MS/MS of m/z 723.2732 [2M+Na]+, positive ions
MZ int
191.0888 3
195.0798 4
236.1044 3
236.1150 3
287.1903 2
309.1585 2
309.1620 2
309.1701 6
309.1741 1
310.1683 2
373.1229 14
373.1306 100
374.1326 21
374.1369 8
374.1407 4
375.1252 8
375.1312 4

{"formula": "C16H22N4O3S", "precursor_ion": "C32H44N8NaO6S2+", "fragments": "373.1306 C16H22N4NaO3S+", "groups": "methoxy, sulfonamide, benzene ring, pyrrolidine", "name": "4-[(3S,4S)-1-[(3,4-dimethylphenyl)methanesulfonyl]-4-methoxypyrrolidin-3-yl]-1H-1,2,3-triazole", "smiles": "COC1CN(S(=O)(=O)Cc2ccc(C)c(C)c2)CC1c1c[nH]nn1", "instrument": "Bruker timsTOF Pro 2", "collision_energy": "40 eV", "ccs": "264.6"}
